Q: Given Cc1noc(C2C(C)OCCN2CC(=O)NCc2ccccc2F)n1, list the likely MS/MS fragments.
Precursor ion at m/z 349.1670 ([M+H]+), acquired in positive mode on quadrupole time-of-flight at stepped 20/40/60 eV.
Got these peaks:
(265.136 1000)
(112.077 848)
(99.069 57)
(84.046 40)
(109.046 23)
CCS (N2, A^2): 179.9
